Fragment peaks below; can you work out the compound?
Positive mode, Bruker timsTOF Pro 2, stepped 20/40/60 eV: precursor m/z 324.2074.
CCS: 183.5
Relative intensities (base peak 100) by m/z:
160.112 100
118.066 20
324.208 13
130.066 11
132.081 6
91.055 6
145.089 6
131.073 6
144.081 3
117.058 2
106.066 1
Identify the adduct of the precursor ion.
[M+H]+
Formula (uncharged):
C20H25N3O
SMILES:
Cc1cncc(CNC(=O)CCN2c3ccccc3CCC2C)c1
